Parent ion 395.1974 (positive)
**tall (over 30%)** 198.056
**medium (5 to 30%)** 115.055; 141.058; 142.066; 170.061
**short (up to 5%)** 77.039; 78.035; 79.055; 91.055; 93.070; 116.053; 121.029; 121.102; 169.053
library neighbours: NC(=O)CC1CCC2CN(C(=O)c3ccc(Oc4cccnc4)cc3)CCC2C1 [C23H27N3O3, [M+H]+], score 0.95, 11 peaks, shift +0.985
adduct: [M+H]+
neutral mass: 394.1893
formula: C23H26N2O4
rdbe: 12
smiles: c1(Oc2ccc(C(=O)N3CCC4CC(C(=O)OC)CCC4C3)cc2)cccnc1
name: methyl 2-[4-(pyridin-3-yloxy)benzoyl]-decahydroisoquinoline-6-carboxylate
instrument: Bruker timsTOF Pro 2
collision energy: 60 eV
ccs: 205.5
